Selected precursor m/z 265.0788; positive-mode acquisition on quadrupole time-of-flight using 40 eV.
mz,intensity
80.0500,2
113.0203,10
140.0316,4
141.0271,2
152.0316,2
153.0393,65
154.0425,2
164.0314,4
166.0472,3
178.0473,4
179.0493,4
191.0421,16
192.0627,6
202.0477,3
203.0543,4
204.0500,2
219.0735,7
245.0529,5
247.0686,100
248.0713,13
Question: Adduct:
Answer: [M+H]+
Question: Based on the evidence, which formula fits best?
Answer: C13H10F2N2O2
Question: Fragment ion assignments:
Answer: 247.0686 C13H9F2N2O+, 219.0735 C12H9F2N2+, 203.0543 C12H7F2N+, 191.0421 C10H5F2N2+, 113.0203 C6H3F2+
Question: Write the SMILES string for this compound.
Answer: O=C(O)c1nn(-c2cc(F)cc(F)c2)c2c1CCC2
Question: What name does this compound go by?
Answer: 1-(3,5-difluorophenyl)-1H,4H,5H,6H-cyclopenta[c]pyrazole-3-carboxylic acid
